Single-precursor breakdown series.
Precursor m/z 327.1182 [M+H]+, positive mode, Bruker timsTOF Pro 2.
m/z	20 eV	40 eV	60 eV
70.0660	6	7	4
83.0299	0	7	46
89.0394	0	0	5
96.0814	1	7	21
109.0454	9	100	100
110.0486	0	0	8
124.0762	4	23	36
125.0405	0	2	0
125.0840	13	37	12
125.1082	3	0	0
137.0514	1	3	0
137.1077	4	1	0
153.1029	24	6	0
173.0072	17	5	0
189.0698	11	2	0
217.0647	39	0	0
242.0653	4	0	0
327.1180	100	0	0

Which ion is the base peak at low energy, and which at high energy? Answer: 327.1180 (C15H20FN2O3S+) and 109.0454 (C7H6F+), respectively.
FRAGMENTS	217.0647 C8H13N2O3S+; 173.0072 C7H6FO2S+; 125.0840 C7H11NO+; 124.0762 C7H10NO+; 109.0454 C7H6F+; 96.0814 C6H10N+
FORMULA	C15H19FN2O3S
SMILES	c1(F)ccc(S(=O)(=O)N(C)C2CCN(CC=C)C2=O)c(C)c1
